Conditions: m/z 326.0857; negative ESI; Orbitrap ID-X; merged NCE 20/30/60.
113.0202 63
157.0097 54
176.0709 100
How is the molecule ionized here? [M-H]-
Mass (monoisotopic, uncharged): 327.0929
Which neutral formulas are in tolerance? C18H17NO3S (+0.2 ppm), C6H17F4N7S2 (+2.1 ppm), C12H23Cl2N3OS (-2.8 ppm), C9H17F4NO7 (-3.5 ppm), C12H20Cl2FN3O2 (+4.0 ppm); 33 CHNOPSFCl formulas within 5 ppm
Formula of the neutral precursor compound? C18H17NO3S
Functional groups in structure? amide, alcohol, benzene ring, furan, thiophene
Putative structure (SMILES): Cc1ccccc1C(=O)NCC(O)c1ccc(-c2ccsc2)o1
